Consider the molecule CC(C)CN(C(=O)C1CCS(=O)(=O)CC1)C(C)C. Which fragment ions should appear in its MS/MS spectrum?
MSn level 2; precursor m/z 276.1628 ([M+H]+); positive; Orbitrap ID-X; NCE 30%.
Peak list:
m/z: 57.070,69.070,74.096,116.143,133.032,161.027,234.116,276.163
relative abundance: 5,5,12,35,51,100,17,13
label: C4H9+,C5H9+,C4H12N+,C7H18N+,C5H9O2S+,C6H9O3S+,C10H20NO3S+,C13H26NO3S+
